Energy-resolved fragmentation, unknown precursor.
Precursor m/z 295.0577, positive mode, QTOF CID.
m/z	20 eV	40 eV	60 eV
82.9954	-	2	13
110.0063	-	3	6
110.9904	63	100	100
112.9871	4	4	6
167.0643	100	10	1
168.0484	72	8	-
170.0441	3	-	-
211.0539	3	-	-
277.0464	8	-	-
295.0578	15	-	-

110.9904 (C5H3OS+) becomes the base peak at high energy, while 167.0643 (C8H11N2S+) holds that role at low energy.
adduct	[M+H]+
formula	C13H14N2O2S2
smiles	CC(CNC(=O)c1cccs1)NC(=O)c1cccs1
